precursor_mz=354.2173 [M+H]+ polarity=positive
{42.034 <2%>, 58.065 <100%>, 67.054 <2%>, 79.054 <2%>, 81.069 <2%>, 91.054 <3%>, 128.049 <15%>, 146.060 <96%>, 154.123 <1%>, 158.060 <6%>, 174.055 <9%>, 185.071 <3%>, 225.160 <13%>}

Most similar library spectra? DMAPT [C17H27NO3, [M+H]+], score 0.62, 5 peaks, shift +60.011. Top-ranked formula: C21H27N3O2. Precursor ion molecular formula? C21H28N3O2+. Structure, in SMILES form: CN(C)CC1CN(C(=O)c2ccc3ccccc3n2)CC12CCOCC2. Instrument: Orbitrap ID-X. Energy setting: NCE 60.
